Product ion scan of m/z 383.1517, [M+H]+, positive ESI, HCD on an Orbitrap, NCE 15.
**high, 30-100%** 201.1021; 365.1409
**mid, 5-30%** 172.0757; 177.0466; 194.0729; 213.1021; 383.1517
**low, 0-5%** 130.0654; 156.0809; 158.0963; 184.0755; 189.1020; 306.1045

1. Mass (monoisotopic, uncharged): 382.1448
2. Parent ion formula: C22H24ClN2O2+
3. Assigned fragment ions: 365.1409 C22H22ClN2O+; 213.1021 C13H13N2O+; 201.1021 C12H13N2O+; 194.0729 C11H13ClN+; 177.0466 C11H10Cl+
4. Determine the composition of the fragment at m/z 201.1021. C12H13N2O+
5. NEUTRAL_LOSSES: H2O (water) to 365.1409
6. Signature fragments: 130.0654 = indolylmethyl (quinolinium)
7. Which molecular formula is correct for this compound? C22H23ClN2O2
8. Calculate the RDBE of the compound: 12
9. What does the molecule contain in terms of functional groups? amide; alcohol; benzene ring; indole; piperidine; aryl chloride
10. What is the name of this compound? 1-[4-(4-chlorophenyl)-4-hydroxypiperidin-1-yl]-3-(1H-indol-3-yl)propan-1-one
11. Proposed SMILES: O=C(CCc1c[nH]c2ccccc12)N1CCC(O)(c2ccc(Cl)cc2)CC1
